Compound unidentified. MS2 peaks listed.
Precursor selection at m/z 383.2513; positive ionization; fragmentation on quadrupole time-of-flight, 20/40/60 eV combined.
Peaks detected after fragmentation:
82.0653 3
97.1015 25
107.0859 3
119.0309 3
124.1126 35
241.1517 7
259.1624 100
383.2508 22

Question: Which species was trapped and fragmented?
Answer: [M+H]+
Question: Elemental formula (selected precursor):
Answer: C21H33F2N2O2+
Question: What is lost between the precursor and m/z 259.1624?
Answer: C8H12O
Question: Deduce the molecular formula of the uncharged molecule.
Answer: C21H32F2N2O2
Question: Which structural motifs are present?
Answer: amide; piperidine
Question: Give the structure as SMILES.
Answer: CC(C(=O)N1CCCCC12CC(NC(=O)C1(C(F)F)CC1)C2)C1CCCC1
